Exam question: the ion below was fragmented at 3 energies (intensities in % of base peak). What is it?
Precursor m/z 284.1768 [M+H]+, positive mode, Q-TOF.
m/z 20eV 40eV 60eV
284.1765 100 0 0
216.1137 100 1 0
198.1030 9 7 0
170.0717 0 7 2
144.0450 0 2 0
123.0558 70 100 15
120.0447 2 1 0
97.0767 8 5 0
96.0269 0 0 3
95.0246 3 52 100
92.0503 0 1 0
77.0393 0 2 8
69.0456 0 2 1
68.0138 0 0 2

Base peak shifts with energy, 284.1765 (C17H22N3O+) first, then 95.0246 (C4H3N2O+) at the top of the ramp.
Formula	C17H21N3O
Smiles	CCn1cc(C(=O)N(CC2CCC2)c2ccccc2)cn1
